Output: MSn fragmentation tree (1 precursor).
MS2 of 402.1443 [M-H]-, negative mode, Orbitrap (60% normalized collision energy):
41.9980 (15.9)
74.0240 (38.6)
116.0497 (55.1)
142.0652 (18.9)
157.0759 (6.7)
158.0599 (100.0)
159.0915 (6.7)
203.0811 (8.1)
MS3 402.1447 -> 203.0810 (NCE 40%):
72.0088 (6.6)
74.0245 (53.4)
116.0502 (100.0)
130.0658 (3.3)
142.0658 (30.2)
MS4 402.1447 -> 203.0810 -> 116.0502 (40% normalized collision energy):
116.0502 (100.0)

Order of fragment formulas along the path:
C23H20N3O4- -(C12H9NO2)-> C11H11N2O2- -(C3H5NO2)-> C8H6N-
FORMULA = C23H21N3O4
CLASS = Carboxylic acids and derivatives
SMILES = Cc1cc(=O)n(CC(=O)NC(Cc2c[nH]c3ccccc23)C(=O)O)c2ccccc12
